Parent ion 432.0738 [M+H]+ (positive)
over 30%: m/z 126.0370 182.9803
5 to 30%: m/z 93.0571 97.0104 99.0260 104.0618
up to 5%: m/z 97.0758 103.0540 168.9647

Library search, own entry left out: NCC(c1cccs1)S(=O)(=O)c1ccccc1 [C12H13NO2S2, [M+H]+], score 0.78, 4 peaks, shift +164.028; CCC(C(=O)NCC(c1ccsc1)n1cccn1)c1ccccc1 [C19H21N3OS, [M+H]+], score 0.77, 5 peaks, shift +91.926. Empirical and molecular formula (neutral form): C20H22BrN3OS. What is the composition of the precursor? C20H23BrN3OS+. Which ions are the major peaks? 182.9803 C8H8Br+, 126.0370 C6H8NS+, 104.0618 C8H8+, 99.0260 C5H7S+, 93.0571 C6H7N+. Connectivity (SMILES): Cc1cc(C)n(C(CNC(=O)CCc2ccccc2Br)c2cccs2)n1. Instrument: Orbitrap ID-X. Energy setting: 60% (normalized).
